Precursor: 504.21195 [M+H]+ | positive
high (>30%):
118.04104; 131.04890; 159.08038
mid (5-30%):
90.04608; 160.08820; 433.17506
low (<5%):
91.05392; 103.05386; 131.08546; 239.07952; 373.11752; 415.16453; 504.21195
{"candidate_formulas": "C18H27F2N9O6 (-1.1 ppm), C26H28F3N3O4 (+2.9 ppm), C32H29N3OS (+3.1 ppm), C15H28F3N9O7 (-3.4 ppm), C24H36F2NO4PS (-4.8 ppm); 135 CHNOPSFCl formulas within 5 ppm", "formula": "C26H28F3N3O4", "fragments": "415.16453 C25H23N2O4+; 159.08038 C11H11O+; 131.04890 C9H7O+", "groups": "carboxylic acid, amide, benzene ring, pyrazole, trifluoromethyl", "name": "glucagon receptor antagonists-4", "smiles": "CCCC(Oc1cc(C)c(-n2cc(C(F)(F)F)cn2)c(C)c1)c1ccc(C(=O)NCCC(=O)O)cc1", "instrument": "Orbitrap ID-X", "collision_energy": "merged NCE 20/30/60"}
